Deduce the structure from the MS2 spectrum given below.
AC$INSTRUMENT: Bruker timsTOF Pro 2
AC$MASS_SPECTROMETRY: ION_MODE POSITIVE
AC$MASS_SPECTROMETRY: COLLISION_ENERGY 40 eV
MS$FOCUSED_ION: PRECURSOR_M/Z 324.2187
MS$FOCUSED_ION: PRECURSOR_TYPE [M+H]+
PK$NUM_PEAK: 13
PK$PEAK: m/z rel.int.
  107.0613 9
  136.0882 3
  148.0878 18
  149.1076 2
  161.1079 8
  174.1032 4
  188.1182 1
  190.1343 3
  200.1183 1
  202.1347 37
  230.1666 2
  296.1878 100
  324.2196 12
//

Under [M+H]+, neutral M equals 324.2187 - 1.0073 = 323.2114 Da.
How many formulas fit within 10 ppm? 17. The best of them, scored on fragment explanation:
C19H25N5 +1.3 ppm, 100%
C16H26FN5O -2.2 ppm, 99%
C18H29NO4 +5.5 ppm, 75%
In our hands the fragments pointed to C19H25N5: +1.3 ppm, RDBE 10.
Fragment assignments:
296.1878 C17H22N5+, loss of ethylene (C2H4)
202.1347 C12H16N3+, loss of C7H10N2
174.1032 C10H12N3+, loss of C9H14N2
161.1079 C10H13N2+, loss of C9H13N3
148.0878 C8H10N3+, loss of C11H16N2
107.0613 C6H7N2+, loss of C13H19N3
The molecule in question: N-{[1-(2-cyclobutyl-6-methylpyrimidin-4-yl)pyrrolidin-3-yl]methyl}pyridin-2-amine (C19H25N5), SMILES c1(NCC2CCN(c3cc(C)nc(C4CCC4)n3)C2)ccccn1.
